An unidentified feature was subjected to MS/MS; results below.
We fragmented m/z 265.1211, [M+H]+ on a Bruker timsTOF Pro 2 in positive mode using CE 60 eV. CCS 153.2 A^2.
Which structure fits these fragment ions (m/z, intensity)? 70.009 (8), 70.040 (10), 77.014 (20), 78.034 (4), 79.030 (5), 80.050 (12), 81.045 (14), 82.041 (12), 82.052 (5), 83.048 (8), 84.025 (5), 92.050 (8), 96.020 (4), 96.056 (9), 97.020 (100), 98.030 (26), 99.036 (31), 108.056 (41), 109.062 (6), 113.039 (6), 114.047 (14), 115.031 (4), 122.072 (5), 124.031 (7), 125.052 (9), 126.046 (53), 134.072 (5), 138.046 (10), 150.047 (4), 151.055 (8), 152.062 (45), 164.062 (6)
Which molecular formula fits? C11H13FN6O. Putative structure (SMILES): Fc1cnc(NCC2CCC(c3ncn[nH]3)O2)nc1. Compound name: 5-fluoro-N-{[(2R,5S)-5-(1H-1,2,4-triazol-5-yl)oxolan-2-yl]methyl}pyrimidin-2-amine.
